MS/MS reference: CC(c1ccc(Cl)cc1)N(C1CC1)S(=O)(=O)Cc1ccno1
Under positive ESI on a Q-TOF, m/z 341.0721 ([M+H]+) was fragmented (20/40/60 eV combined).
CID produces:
77.0396 ... 10
83.0375 ... 2
103.0549 ... 43
139.0316 ... 100
203.0491 ... 7
CCS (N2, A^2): 179.8
